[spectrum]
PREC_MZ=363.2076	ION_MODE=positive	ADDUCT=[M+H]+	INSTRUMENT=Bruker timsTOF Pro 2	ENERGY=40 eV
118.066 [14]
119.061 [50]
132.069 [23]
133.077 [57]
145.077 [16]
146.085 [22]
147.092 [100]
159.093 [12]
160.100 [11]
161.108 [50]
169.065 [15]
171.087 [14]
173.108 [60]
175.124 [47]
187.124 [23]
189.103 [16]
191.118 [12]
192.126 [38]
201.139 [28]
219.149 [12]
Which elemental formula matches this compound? C23H26N2O2
Which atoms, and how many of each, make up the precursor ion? C23H27N2O2+
Inferred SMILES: OC1CCN(c2ccccc2NCCOc2ccc3ccccc3c2)CC1
